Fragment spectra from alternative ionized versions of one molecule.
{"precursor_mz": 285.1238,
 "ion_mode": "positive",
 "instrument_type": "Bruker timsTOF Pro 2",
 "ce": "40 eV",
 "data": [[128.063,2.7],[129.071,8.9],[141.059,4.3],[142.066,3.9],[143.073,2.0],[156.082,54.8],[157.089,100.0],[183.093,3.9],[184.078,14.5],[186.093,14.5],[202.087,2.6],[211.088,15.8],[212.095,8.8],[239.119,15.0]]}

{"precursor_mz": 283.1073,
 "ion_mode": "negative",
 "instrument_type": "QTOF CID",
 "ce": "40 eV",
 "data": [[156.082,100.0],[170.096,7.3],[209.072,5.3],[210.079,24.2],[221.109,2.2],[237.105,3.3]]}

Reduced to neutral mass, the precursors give 284.1165 from 285.1238 as [M+H]+, 284.1146 from 283.1073 as [M-H]-.
Candidate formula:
C16H16N2O3
Product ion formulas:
from the [M+H]+ precursor, 239.119 C15H15N2O+, 211.088 C13H11N2O+, 184.078 C12H10NO+, 157.089 C11H11N+, 156.082 C11H10N+
Write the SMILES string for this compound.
N(C(=O)c1cc2cc(C)ccc2nc1C)C1(C(=O)O)CC1
